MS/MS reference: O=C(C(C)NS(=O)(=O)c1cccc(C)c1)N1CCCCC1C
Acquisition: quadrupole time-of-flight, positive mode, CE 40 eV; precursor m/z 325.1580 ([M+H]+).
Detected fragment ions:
> 30 %: 91.054 155.017
5–30 %: 100.112 198.059
≤ 5 %: 83.086 98.097 126.092
Ion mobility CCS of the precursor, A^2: 175.7
